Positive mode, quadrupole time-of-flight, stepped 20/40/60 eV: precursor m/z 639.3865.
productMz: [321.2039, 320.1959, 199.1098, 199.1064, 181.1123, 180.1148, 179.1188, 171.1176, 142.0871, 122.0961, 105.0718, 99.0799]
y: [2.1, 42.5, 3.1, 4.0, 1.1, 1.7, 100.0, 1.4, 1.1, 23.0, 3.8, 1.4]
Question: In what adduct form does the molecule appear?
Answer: [2M+H]+
Question: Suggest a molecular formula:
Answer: C17H25N3O3
Question: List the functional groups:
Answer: amide, urea, benzene ring
Question: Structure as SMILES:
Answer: CC(NC(=O)NCC(=O)NCCc1ccccc1)C1CCCO1
